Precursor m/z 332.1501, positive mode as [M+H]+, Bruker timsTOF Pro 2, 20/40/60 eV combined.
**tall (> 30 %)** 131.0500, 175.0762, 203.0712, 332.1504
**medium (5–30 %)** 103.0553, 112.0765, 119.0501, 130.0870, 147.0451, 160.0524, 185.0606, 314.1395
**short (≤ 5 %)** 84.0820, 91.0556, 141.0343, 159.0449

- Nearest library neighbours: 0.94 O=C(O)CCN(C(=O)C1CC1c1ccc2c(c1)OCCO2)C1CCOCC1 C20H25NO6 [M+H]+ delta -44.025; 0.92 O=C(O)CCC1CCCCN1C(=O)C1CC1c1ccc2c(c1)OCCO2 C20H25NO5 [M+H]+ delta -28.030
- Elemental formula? C18H21NO5
- Anything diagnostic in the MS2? 84.0820 = tetrahydropyridinium (piperidine type)
- What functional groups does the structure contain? carboxylic acid, amide, benzene ring, piperidine
- Which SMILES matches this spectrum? O=C(O)C1CCCN(C(=O)C2CC2c2ccc3c(c2)OCCO3)C1
- Name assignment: 1-[2-(2,3-dihydro-1,4-benzodioxin-6-yl)cyclopropanecarbonyl]piperidine-3-carboxylic acid
